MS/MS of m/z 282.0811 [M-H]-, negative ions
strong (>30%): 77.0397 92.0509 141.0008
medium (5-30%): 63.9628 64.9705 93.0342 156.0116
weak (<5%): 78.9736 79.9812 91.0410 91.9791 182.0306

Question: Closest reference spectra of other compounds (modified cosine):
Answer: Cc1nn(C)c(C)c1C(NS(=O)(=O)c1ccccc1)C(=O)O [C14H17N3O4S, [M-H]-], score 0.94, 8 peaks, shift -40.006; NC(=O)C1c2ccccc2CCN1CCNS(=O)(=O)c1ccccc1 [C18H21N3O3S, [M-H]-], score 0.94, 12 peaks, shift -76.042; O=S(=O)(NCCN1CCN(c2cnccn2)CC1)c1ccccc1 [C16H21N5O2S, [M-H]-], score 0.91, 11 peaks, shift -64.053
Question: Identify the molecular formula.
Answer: C13H17NO4S
Question: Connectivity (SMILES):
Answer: O=C(O)CC1CCCCN1S(=O)(=O)c1ccccc1
Question: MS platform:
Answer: Bruker timsTOF Pro 2
Question: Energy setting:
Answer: 60 eV
Question: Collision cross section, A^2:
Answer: 229.7
